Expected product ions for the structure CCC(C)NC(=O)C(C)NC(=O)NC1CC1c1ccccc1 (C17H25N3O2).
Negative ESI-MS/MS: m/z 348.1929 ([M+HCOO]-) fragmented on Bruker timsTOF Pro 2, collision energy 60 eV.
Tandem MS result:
126.094 (224) C7H12NO-; 143.119 (999) C7H15N2O-; 145.067 (46) C10H9O-; 169.098 (201) C8H13N2O2-
